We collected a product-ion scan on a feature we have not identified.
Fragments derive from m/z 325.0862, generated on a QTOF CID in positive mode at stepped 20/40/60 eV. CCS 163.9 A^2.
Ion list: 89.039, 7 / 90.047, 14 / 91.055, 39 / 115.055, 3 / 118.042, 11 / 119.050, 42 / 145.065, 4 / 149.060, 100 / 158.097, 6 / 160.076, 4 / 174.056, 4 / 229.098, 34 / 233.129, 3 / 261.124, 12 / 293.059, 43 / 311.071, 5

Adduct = [M+H]+
Neutral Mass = 324.0780
Diagnostic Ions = 91.055 = benzyl/tropylium
Formula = C14H16N2O5S
Rdbe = 8
Groups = ester; methoxy; aniline nitrogen; sulfonamide; benzene ring
Smiles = c1ccc(C(=O)OC)cc1CS(=O)(=O)Nc1onc(C)c1C
